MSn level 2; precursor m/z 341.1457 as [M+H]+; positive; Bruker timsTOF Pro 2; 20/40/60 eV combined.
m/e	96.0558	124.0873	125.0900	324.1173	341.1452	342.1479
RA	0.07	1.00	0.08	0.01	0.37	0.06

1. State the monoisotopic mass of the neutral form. 340.1372
2. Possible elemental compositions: C15H18F6N2 (+3.0 ppm), C13H15F3N8 (+3.7 ppm), C13H29N2O2PS2 (-7.0 ppm); 62 CHNOPSFCl formulas within 10 ppm
3. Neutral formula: C13H15F3N8
4. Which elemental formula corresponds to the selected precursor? C13H16F3N8+
5. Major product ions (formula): 124.0873 C6H10N3+, 96.0558 C4H6N3+
6. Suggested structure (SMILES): Cc1cc(NCCCc2ncnn2C)n2nc(C(F)(F)F)nc2n1
